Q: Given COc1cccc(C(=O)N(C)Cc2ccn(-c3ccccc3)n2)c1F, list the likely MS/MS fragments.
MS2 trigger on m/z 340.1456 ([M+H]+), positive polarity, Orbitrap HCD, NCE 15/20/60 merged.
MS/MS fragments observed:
- minor (<5%): 340.1458, 95.0490, 103.0541, 156.0683
- intermediate (5-30%): 130.0651, 117.0572, 116.0494
- dominant (>30%): 157.0761
